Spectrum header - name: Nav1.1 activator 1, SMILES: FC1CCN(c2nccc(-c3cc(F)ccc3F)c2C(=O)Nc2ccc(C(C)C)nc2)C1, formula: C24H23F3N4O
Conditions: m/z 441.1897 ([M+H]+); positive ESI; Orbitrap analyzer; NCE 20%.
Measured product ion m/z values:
+ (≤ 5 %):
163.087	285.082
++ (5–30 %):
236.155	234.149
+++ (> 30 %):
441.190	305.090
